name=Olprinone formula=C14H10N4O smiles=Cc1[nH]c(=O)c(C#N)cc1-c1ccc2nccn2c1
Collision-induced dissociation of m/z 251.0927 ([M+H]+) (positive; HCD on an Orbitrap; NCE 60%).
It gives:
strong (>30%): 251.0923 [C14H11N4O+] 183.0552 182.0712 [C11H8N3+] 181.0633 [C11H7N3+] 155.0601 81.0446
medium (5-30%): 206.0712 [C13H8N3+] 128.0493
